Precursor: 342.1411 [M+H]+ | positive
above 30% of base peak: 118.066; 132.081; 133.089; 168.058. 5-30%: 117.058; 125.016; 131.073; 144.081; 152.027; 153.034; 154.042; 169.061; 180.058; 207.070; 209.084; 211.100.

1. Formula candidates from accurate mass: C15H29Cl2NOS (-2.5 ppm), C16H24ClN3OS (+2.8 ppm), C14H23F3NO3P (-8.6 ppm); 56 CHNOPSFCl formulas within 10 ppm
2. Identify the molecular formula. C16H24ClN3OS
3. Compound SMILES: CSCCC(N)C(=O)N1CCN(c2cc(Cl)ccc2C)CC1
4. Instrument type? Bruker timsTOF Pro 2
5. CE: 60 eV
